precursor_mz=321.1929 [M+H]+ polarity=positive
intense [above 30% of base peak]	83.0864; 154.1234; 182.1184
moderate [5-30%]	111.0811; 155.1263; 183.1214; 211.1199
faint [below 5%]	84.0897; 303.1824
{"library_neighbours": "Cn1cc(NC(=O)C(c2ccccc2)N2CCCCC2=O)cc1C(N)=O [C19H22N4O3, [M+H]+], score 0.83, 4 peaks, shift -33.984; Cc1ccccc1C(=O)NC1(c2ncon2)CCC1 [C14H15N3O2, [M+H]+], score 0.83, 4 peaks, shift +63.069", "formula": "C16H24N4O3", "precursor_ion": "C16H25N4O3+", "fragments": "182.1184 C10H16NO2+; 154.1234 C9H16NO+; 83.0864 C6H11+", "groups": "amide", "smiles": "CC(NC(=O)C1CCCCC1)C(=O)NCc1nc(C2CC2)no1", "instrument": "Bruker timsTOF Pro 2", "collision_energy": "20/40/60 eV combined", "ccs": "175.7"}
